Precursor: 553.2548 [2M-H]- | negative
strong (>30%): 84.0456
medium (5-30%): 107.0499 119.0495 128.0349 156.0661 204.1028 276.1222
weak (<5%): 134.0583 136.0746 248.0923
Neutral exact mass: 277.1314
Best-fit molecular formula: C15H19NO4
Assigned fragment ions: 204.1028 C12H14NO2-, 128.0349 C5H6NO3-, 119.0495 C8H7O-, 107.0499 C7H7O-, 84.0456 C4H6NO-
Name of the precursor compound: 2-{[(2-ethoxy-4-methylphenyl)methyl]carbamoyl}cyclopropane-1-carboxylic acid
Give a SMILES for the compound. C(C)Oc1cc(C)ccc1CNC(=O)C1CC1C(=O)O
Instrument: Bruker timsTOF Pro 2
Collision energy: 60 eV
CCS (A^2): 227.6
